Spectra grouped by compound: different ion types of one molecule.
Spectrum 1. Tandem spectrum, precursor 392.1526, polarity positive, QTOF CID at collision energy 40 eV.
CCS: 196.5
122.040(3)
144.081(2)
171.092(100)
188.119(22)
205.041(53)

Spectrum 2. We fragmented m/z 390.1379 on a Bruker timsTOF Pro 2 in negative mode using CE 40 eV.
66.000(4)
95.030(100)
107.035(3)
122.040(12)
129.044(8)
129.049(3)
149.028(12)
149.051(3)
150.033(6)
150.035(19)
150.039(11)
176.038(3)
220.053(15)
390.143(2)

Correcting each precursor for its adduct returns 391.1453 from 392.1526 as [M+H]+; 391.1452 from 390.1379 as [M-H]-.
Question: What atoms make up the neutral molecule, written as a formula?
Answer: C21H18FN5O2
Question: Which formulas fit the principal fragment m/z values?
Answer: from the [M-H]- precursor, 150.033 C6H4N3O2-, 95.030 C6H4F-
Question: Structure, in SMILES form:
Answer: n1c(C(=O)NCCc2ccn(-c3ccccc3)n2)c(O)cn1-c1ccc(F)cc1
